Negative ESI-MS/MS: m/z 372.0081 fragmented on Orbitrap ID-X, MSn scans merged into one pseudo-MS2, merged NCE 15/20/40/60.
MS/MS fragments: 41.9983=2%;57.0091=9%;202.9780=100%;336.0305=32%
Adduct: [M+Cl]-
Candidate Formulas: C15H13Cl2N3O2 (+0.6 ppm), C13H12ClN5O2S (-3.9 ppm), C13H18Cl2NO3P (-4.3 ppm); 49 CHNOPSFCl formulas within 5 ppm
Formula: C15H13Cl2N3O2
Precursor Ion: C15H13Cl3N3O2-
Fragments: 336.0305 C15H12Cl2N3O2-, 202.9780 C7H5Cl2N2O-, 57.0091 CHN2O-
Neutral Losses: ClH (hydrogen chloride) to 336.0305
Smiles: Cc1cccc(NC(=O)NNC(=O)c2ccc(Cl)c(Cl)c2)c1
